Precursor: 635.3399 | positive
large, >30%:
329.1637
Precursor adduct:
[2M+Na]+
Best-fit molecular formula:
C17H23FN2O2
Give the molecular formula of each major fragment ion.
329.1637 C17H23FN2NaO2+
How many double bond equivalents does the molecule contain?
7
Instrument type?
Bruker timsTOF Pro 2
Collision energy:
40 eV
CCS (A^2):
242.9
